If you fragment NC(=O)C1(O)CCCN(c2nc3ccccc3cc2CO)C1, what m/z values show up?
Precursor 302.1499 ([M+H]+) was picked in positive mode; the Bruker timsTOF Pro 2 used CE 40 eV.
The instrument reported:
171.0921 , 100 [C11H11N2+] / 142.0655 , 72 [C10H8N+] / 239.1179 , 65 [C15H15N2O+] / 159.0923 , 34 [C10H11N2+] / 211.1233 , 31 [C14H15N2+] / 241.1329 , 25 [C15H17N2O+] / 221.1068 , 25 [C15H13N2+] / 223.1224 , 21 [C15H15N2+] / 197.1072 , 20 [C13H13N2+] / 81.0334 , 15 [C5H5O+] / 213.1023 , 13 [C13H13N2O+] / 185.1071 , 13 [C12H13N2+] / 267.1130 , 9 [C16H15N2O2+] / 115.0550 , 9 / 158.0836 , 9 [C10H10N2+] / 169.0762 , 8 [C11H9N2+] / 223.0866 , 8 [C14H11N2O+] / 183.0913 , 8 [C12H11N2+] / 209.1083 , 8 [C14H13N2+] / 196.0992 , 7
CCS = 166.4
